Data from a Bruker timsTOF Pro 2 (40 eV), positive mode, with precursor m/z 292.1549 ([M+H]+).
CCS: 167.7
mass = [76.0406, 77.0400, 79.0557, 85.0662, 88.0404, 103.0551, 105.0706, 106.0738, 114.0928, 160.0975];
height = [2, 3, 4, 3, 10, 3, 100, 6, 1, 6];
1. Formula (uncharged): C16H21NO4
2. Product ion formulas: 160.0975 C7H14NO3+, 105.0706 C8H9+, 88.0404 C3H6NO2+
3. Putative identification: 2-[2-(3-methylphenyl)-N-(oxan-4-yl)acetamido]acetic acid
4. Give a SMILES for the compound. Cc1cccc(CC(=O)N(CC(=O)O)C2CCOCC2)c1
